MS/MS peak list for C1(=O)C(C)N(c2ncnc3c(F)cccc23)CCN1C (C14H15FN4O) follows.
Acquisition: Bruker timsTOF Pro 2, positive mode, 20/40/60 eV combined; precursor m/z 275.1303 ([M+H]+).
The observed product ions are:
+++ (> 30 %):
275.131 [C14H16FN4O+]
++ (5–30 %):
202.078 [C11H9FN3+] 192.093 [C10H11FN3+] 190.078 [C10H9FN3+] 178.078 [C9H9FN3+] 177.070 176.064 [C9H7FN3+] 164.063 [C8H7FN3+] 163.067 151.067 149.052 [C8H6FN2+] 112.076 [C6H10NO+]
+ (≤ 5 %):
247.135 [C13H16FN4+] 219.104 [C11H12FN4+] 204.092 [C11H11FN3+] 175.066 [C10H8FN2+]
